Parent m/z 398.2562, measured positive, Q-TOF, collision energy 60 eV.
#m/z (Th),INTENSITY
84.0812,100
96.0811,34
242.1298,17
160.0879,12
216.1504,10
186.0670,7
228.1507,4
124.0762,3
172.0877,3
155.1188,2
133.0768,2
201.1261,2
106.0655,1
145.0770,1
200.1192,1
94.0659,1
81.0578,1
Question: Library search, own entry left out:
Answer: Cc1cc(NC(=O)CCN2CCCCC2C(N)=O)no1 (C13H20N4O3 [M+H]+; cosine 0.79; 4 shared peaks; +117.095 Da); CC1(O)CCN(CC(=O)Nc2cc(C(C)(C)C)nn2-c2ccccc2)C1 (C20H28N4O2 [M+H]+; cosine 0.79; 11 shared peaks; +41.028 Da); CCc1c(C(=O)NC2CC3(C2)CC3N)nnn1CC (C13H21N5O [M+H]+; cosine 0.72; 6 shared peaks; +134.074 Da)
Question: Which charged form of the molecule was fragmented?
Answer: [M+H]+
Question: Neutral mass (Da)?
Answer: 397.2478
Question: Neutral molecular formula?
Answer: C22H31N5O2
Question: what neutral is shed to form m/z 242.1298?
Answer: C8H16N2O
Question: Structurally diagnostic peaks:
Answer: 84.0812 = tetrahydropyridinium (piperidine type)
Question: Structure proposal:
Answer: N1(CC(=O)Nc2cc(C(C)(C)C)nn2-c2ccccc2)CCCCC1C(=O)NC
